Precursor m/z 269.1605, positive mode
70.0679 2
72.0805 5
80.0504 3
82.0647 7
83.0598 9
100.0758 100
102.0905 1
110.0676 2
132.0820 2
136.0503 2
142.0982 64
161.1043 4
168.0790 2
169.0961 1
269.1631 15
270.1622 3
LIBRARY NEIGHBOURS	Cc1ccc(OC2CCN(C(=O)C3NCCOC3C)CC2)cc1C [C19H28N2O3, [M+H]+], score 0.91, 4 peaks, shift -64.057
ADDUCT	[M+H]+
NEUTRAL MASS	268.1535
FORMULA	C12H20N4O3
PRECURSOR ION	C12H21N4O3+
FRAGMENTS	142.0982 C6H12N3O+; 100.0758 C5H10NO+; 83.0598 C4H7N2+
SMILES	COCCn1cc(NC(=O)C2NCCOC2C)cn1
INSTRUMENT	Bruker timsTOF Pro 2
COLLISION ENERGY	20/40/60 eV combined
CCS	186.1
